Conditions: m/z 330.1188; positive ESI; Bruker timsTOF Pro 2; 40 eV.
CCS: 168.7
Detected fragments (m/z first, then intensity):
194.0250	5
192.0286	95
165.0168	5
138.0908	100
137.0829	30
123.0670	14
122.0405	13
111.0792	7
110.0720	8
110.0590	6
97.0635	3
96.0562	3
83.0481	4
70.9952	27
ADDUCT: [M+H]+
FORMULA: C16H16FN5S
SMILES: Cc1nnc2n1CCN(Cc1csc(-c3ccc(F)cc3)n1)C2
